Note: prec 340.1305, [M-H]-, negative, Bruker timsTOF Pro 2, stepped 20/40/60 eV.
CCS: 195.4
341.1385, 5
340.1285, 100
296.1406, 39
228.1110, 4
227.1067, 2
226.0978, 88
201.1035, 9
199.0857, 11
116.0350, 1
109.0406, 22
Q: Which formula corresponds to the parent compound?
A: C18H19N3O4
Q: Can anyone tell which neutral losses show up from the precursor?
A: CO2 (carbon dioxide) to 296.1406
Q: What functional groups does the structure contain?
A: carboxylic acid, amide, benzene ring, piperidine
Q: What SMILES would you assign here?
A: O=C(O)C1CCCCN1C(=O)c1cccc(-c2noc(C3CC3)n2)c1
